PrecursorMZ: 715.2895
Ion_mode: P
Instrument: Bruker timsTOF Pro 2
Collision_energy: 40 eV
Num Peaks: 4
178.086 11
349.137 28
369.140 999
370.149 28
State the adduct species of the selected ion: [2M+Na]+. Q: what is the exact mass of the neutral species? 346.1504. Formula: C16H21F3N2O3. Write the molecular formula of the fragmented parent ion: C32H42F6N4NaO6+. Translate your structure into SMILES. CC1(CO)CCN(C(=O)NCc2c(F)cccc2OC(F)F)CC1.
